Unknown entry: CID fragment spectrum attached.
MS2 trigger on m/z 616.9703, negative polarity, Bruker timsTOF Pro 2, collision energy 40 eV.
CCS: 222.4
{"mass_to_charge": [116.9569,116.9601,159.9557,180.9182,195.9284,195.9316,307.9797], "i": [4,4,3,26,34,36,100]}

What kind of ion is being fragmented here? [2M-H]-. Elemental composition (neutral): C10H12ClNO4S2. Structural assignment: O=C(O)C1(NS(=O)(=O)c2ccc(Cl)s2)CCCC1. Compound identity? 1-(5-chlorothiophene-2-sulfonamido)cyclopentane-1-carboxylic acid.
